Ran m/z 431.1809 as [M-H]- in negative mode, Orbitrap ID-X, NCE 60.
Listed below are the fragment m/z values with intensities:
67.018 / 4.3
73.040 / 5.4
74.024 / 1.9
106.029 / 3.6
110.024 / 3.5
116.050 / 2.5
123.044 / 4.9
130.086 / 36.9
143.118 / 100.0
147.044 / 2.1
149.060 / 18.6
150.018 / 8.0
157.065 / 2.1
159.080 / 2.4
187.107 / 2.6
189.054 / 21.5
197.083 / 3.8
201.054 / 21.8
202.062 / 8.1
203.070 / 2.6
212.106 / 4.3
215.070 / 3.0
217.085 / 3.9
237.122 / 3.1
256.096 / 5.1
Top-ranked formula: C22H28N2O7
Is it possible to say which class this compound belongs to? Organic acids and derivatives / Carboxylic acids and derivatives
Name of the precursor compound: EiM07-28458
Putative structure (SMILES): Cc1c(CCC(=O)NCC(=O)NC(CC(C)C)C(=O)O)c(=O)oc2c(C)c(O)ccc12
